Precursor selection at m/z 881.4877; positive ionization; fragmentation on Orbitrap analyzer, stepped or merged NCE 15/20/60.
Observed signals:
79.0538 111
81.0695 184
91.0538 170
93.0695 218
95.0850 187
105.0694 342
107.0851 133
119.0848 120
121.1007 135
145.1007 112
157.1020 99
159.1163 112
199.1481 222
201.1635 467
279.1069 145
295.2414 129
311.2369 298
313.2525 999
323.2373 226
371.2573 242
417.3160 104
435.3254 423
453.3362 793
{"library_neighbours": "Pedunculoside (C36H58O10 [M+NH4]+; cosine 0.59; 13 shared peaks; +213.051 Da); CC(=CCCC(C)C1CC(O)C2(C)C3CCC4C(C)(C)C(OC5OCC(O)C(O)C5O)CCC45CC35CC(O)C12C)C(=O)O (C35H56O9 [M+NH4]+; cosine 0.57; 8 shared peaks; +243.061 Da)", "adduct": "[M+H-H2O]+", "formula": "C46H74O17", "class": "Lipids and lipid-like molecules > Steroids and steroid derivatives", "name": "Gypenoside A", "smiles": "CC(C)=CC1CC(O)(C2CCC3(C)C2CCC2C4(C=O)CCC(OC5OCC(O)C(OC6OCC(O)C(O)C6O)C5OC5OC(C)C(O)C(O)C5O)C(C)(C)C4CCC23C)C(O)O1"}
